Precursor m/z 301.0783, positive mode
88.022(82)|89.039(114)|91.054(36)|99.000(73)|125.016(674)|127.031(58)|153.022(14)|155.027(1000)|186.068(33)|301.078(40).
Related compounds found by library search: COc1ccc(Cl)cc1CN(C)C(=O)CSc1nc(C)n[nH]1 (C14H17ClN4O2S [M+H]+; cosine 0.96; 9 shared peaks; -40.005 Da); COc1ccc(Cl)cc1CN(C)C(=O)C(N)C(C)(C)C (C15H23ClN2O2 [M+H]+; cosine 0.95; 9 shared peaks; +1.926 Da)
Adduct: [M+H]+
Monoisotopic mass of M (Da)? 300.0699
Formula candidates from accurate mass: C13H17ClN2O2S (+3.7 ppm), C11H10F6N2O (+4.3 ppm), C18H17ClS (-9.7 ppm); 59 CHNOPSFCl formulas within 10 ppm
Identify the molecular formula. C13H17ClN2O2S
Fragment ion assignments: 155.027 C8H8ClO+, 125.016 C7H6Cl+, 89.039 C7H5+
Which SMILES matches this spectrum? COc1ccc(Cl)cc1CN(C)C(=O)C1CSCN1
Instrument: Bruker timsTOF Pro 2
Which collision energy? stepped 20/40/60 eV
